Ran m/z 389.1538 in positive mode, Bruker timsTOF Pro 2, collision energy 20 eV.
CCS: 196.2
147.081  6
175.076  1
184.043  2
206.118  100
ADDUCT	[M+H]+
FORMULA	C20H24N2O4S
FRAGMENTS	206.118 C12H16NO2+; 147.081 C10H11O+
SMILES	CCC(NC(=O)c1cc2c(s1)CCOC2)c1ccccc1OCC(=O)NC
NAME	N-(1-{2-[(methylcarbamoyl)methoxy]phenyl}propyl)-4H,6H,7H-thieno[3,2-c]pyran-2-carboxamide
